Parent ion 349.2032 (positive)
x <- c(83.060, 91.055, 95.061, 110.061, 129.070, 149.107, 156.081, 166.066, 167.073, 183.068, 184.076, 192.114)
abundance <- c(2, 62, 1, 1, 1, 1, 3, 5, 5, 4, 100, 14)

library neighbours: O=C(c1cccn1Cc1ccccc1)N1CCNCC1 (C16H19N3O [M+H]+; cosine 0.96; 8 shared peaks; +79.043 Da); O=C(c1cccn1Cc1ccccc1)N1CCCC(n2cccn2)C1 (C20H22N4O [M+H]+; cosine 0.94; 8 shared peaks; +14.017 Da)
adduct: [M+H]+
formula: C21H24N4O
fragments: 192.114 C10H14N3O+, 184.076 C12H10NO+, 91.055 C7H7+
smiles: Cc1cnn(C2CCCN(C(=O)c3cccn3Cc3ccccc3)C2)c1
instrument: Bruker timsTOF Pro 2
collision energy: 40 eV
ccs: 175.0
